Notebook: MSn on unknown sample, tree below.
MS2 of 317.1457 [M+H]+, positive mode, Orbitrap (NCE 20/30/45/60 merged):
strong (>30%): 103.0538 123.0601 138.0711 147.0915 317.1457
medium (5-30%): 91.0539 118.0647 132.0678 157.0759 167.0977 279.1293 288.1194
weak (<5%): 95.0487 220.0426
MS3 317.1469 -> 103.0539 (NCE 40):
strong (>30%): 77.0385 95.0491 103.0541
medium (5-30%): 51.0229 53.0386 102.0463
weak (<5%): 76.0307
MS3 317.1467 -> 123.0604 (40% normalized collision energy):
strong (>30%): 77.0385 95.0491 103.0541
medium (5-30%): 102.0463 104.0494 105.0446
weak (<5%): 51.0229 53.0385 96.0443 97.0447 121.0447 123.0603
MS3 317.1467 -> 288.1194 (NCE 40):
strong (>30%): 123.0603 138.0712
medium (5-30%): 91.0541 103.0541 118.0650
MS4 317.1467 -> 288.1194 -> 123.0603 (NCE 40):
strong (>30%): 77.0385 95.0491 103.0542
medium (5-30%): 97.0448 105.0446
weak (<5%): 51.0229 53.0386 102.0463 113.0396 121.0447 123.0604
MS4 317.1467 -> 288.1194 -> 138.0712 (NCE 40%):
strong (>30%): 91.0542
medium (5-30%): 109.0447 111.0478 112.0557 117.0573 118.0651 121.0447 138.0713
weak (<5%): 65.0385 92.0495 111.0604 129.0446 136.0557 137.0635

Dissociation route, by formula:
C18H19F2N2O+ -(C10H12F2N2O)-> C8H7+
C18H19F2N2O+ -(C10H11FN2O)-> C8H8F+
C18H19F2N2O+ -(CH3N)-> C17H16F2NO+ -(C9H8FNO)-> C8H8F+
C18H19F2N2O+ -(CH3N)-> C17H16F2NO+ -(C9H7FO)-> C8H9FN+
FORMULA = C18H18F2N2O
SMILES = CC(C(=O)Nc1ccc2c(c1F)CCNC2)c1ccccc1F
